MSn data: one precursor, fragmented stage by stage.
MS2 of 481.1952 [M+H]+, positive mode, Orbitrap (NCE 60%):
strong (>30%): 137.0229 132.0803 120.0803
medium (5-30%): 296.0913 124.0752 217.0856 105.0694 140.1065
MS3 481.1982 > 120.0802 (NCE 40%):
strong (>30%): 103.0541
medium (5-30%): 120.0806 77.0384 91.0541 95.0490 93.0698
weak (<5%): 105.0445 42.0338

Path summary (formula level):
C26H29N2O7+ -(C18H19NO7)-> C8H10N+
formula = C26H28N2O7
smiles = C(Oc1ccc2c(c1)OC1(CCN(C(C)=O)CC1)CC2=O)C(=O)NC(Cc1ccccc1)C(=O)O
